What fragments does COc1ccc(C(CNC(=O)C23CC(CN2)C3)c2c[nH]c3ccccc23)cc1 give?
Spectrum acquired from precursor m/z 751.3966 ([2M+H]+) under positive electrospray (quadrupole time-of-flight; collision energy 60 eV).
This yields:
{"data": [[82.064, 5, "C5H8N+"], [110.060, 44, "C6H8NO+"], [121.066, 42, "C8H9O+"], [150.092, 37, "C9H12NO+"], [231.151, 12, "C14H19N2O+"], [242.118, 25, "C15H16NO2+"], [250.125, 6, "C17H16NO+"], [259.144, 100, "C15H19N2O2+"]]}
CCS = 276.9
